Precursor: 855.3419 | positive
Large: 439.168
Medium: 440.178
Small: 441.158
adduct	[2M+Na]+
formula	C22H28N2O4S
rdbe	10
instrument	Bruker timsTOF Pro 2
collision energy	60 eV
ccs	272.1
